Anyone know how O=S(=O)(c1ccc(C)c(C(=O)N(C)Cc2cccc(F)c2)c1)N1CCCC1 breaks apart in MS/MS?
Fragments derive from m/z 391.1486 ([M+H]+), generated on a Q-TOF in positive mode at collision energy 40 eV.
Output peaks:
peak_mz	rel. int.	Ion
70.0654	14	C4H8N+
109.0452	100	C7H6F+
148.0762	4	C9H10NO+
173.0772	6
213.0712	4
230.0979	30
256.1131	9	C16H15FNO+
272.1085	5
CCS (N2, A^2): 192.7
